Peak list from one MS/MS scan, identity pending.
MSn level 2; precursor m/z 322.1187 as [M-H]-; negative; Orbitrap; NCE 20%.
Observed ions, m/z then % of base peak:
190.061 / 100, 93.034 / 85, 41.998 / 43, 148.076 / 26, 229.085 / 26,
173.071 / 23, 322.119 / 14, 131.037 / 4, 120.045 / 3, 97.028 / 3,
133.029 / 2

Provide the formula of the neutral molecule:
C18H17N3O3
Top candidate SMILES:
O=C(CCc1ccccc1)Nc1nnc(COc2ccccc2)o1
